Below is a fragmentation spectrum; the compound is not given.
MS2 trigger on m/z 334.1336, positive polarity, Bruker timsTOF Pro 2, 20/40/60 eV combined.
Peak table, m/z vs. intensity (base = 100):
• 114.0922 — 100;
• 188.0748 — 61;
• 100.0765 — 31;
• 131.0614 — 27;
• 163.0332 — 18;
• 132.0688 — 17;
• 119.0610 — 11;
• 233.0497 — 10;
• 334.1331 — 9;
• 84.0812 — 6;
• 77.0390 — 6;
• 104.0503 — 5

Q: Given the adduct [M+H]+, what is the neutral mass? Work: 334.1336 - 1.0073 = 333.1263 Da.
55 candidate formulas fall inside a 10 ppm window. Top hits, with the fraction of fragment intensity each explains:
C15H19N5O2S +1.1 ppm, 100%
C13H21FN3O4P +2.9 ppm, 100%
C12H17F2N5O4 +4.4 ppm, 100%
C16H20N3O3P +6.3 ppm, 100%
Fragments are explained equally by C15H19N5O2S and C12H17F2N5O4; identified formula C15H19N5O2S (+1.1 ppm, RDBE 9).
Subformula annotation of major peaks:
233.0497 C10H9N4OS+, loss of C5H11NO
188.0748 C8H14NO2S+, loss of C7H6N4
114.0922 C6H12NO+, loss of C9H8N4OS
100.0765 C5H10NO+, loss of C10H10N4OS; methylene-morpholinium
84.0812 C5H10N+, loss of C10H10N4O2S
On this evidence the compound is 1-(2-methylmorpholin-4-yl)-2-{[(1-phenyl-1H-1,2,3,4-tetrazol-5-yl)methyl]sulfanyl}ethan-1-one (C15H19N5O2S), SMILES C1CN(C(=O)CSCc2nnnn2-c2ccccc2)CC(C)O1.
